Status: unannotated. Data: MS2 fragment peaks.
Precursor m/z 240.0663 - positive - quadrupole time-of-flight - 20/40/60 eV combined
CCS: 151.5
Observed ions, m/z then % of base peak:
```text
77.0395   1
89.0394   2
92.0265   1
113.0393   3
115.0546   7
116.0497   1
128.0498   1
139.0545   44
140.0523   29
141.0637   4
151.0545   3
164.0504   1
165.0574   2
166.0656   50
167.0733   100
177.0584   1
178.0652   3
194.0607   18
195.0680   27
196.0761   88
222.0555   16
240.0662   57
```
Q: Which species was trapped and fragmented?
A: [M+H]+
Q: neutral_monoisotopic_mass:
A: 239.0582
Q: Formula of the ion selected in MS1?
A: C14H10NO3+
Q: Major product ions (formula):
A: 196.0761 C13H10NO+, 195.0680 C13H9NO+, 194.0607 C13H8NO+, 167.0733 C12H9N+, 166.0656 C12H8N+
Q: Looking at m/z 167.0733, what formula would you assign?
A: C12H9N+
Q: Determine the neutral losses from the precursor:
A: CO2 (carbon dioxide) to 196.0761; CH2O2 (formic acid (or H2O + CO)) to 194.0607
Q: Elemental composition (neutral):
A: C14H9NO3
Q: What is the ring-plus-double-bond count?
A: 11
Q: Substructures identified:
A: carboxylic acid; benzene ring
Q: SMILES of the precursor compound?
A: O=C(O)c1ccc2noc(-c3ccccc3)c2c1
